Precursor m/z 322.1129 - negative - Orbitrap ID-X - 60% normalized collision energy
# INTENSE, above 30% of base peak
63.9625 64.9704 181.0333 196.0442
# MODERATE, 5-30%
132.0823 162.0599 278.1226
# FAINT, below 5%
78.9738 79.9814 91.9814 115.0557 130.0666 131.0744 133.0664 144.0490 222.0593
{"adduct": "[M-H]-", "neutral_mass": "323.1191", "precursor_ion": "C16H20NO4S-", "fragments": "278.1226 C15H20NO2S-; 196.0442 C9H10NO2S-; 181.0333 C9H9O2S-; 64.9704 HO2S-; 63.9625 O2S-", "neutral_losses": "CO2 (carbon dioxide) to 278.1226", "formula": "C16H21NO4S", "rdbe": "7", "groups": "carboxylic acid, sulfonamide, benzene ring, piperidine", "smiles": "O=C(O)CC1CCCCN1S(=O)(=O)c1ccc2c(c1)CCC2", "name": "2-[1-(2,3-dihydro-1H-indene-5-sulfonyl)piperidin-2-yl]acetic acid"}
